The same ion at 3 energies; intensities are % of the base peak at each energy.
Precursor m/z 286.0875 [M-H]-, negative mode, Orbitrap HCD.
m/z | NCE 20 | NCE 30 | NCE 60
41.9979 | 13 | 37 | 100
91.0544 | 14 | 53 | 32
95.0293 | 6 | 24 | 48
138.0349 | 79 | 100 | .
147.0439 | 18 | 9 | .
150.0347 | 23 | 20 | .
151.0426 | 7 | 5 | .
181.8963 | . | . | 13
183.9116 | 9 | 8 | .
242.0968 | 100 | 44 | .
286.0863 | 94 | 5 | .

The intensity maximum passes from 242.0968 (C15H13FNO-) at low energy to 41.9979 (CNO-) at high energy.
FRAGMENTS	242.0968 C15H13FNO-, 147.0439 C9H7O2-, 91.0544 C7H7-, 41.9979 CNO-
FORMULA	C16H14FNO3
SMILES	O=C(NC(Cc1ccccc1)C(=O)O)c1ccc(F)cc1
